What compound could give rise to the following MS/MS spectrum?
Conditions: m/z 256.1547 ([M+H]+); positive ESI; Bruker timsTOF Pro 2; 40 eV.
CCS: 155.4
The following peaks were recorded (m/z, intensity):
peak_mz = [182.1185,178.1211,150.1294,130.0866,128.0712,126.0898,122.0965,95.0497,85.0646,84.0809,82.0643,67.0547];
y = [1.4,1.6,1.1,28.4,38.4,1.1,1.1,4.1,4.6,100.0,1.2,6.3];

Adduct [M+H]+ -> M = 256.1547 - 1.0073 = 255.1474 Da
8 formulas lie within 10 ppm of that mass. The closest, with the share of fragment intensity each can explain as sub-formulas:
C13H21NO4 +1.4 ppm, 100%
C14H17N5 -3.8 ppm, 64%
C7H22N5O3P +5.5 ppm, 74%
C11H18FN5O -8.3 ppm, 99%
Only C13H21NO4 explains m/z 182.1185, assigning it to C10H16NO2+; C11H18FN5O does not.
Scoring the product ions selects C13H21NO4 (mass error +1.4 ppm, RDBE 4).
The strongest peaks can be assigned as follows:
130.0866 C6H12NO2+, loss of C7H10O2
128.0712 C6H10NO2+, loss of C7H12O2
95.0497 C6H7O+, loss of C7H15NO3
85.0646 C5H9O+, loss of C8H13NO3
84.0809 C5H10N+, loss of C8H12O4; tetrahydropyridinium (piperidine type)
67.0547 C5H7+, loss of C8H15NO4
Cleaved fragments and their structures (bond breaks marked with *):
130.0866 *N1CCCCC1C(=O)O
128.0712 *N1CCCCC1C(=O)O
95.0497 *C(=O)CC1(*)CCC1
85.0646 *C1(OC)CCC1
On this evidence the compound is (2R)-1-[2-(1-methoxycyclobutyl)acetyl]piperidine-2-carboxylic acid (C13H21NO4), SMILES COC1(CC(=O)N2CCCCC2C(=O)O)CCC1.
